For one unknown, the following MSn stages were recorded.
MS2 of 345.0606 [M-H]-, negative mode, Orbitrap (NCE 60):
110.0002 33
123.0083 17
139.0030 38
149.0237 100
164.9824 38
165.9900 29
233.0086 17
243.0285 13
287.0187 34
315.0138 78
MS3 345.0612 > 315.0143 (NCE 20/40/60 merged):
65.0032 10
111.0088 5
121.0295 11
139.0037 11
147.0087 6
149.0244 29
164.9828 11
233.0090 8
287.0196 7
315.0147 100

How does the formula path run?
C17H13O8- -(C2H6)-> C15H7O8-
Formula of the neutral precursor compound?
C17H14O8
Identify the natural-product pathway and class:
Shikimates and Phenylpropanoids > Flavonoids
Structure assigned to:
Ganhuangenin
Structure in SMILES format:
c1(=O)cc(-c2c(O)ccc(O)c2OC)oc2c(OC)c(O)cc(O)c12
Which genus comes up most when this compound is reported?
Scutellaria
